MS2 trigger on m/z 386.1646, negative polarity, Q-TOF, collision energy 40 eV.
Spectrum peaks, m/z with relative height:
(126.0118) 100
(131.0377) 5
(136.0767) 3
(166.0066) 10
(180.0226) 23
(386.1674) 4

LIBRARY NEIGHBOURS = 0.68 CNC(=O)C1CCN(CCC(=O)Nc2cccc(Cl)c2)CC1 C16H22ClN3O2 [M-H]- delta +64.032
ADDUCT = [M-H]-
CANDIDATE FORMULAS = C21H26ClN3O2 (+1.3 ppm), C16H32ClFNO4P (-5.9 ppm), C11H30ClN9S2 (-9.1 ppm); 79 CHNOPSFCl formulas within 10 ppm
FORMULA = C21H26ClN3O2
FRAGMENTS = 180.0226 C9H7ClNO-, 166.0066 C8H5ClNO-, 126.0118 C6H5ClN-
GROUPS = amide, tertiary amine, aniline nitrogen, benzene ring, morpholine, aryl chloride
SMILES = CN(CCC(=O)Nc1cccc(Cl)c1)Cc1ccccc1N1CCOCC1
